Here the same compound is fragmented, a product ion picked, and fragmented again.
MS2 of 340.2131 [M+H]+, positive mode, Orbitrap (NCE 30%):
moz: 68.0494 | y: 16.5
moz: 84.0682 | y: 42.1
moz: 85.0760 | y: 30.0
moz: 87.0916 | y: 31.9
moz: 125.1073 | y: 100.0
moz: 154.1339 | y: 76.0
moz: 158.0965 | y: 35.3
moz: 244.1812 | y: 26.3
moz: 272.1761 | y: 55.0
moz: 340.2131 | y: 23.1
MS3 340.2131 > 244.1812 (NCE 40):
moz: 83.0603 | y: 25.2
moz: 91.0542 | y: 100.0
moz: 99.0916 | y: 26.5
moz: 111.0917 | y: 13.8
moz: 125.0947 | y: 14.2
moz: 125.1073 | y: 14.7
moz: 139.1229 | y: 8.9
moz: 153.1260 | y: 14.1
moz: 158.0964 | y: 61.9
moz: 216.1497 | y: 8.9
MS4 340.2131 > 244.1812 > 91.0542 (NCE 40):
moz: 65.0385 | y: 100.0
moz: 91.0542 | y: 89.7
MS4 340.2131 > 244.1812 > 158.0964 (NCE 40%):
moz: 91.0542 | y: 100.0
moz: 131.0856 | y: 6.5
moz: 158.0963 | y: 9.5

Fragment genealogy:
C19H26N5O+ -(C4H4N2O)-> C15H22N3+ -(C8H15N3)-> C7H7+
C19H26N5O+ -(C4H4N2O)-> C15H22N3+ -(C4H10N2)-> C11H12N+
1. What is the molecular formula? C19H25N5O
2. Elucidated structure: O=C(C(c1ccccc1)n1cccn1)N1CCC(N2CCNCC2)C1
